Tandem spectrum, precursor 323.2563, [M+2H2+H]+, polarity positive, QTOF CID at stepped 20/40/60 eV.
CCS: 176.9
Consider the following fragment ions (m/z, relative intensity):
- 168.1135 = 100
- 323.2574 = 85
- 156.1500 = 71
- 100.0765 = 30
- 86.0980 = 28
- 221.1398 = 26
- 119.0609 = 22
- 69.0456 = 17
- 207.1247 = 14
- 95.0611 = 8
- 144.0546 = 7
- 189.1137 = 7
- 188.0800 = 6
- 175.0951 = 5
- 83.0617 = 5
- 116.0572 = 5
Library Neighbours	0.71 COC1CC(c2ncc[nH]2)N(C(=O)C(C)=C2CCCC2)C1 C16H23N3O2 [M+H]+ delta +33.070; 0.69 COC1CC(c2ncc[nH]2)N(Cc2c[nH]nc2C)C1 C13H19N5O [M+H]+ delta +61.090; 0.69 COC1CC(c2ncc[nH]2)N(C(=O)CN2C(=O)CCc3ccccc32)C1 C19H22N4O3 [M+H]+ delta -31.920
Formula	C16H26N6O
Fragments	168.1135 C8H14N3O+; 156.1500 C8H18N3+; 100.0765 C5H10NO+
Rdbe	7
Smiles	Cc1nn(C)c(C)c1CN1CCCC(O)(Cc2nncn2C)C1
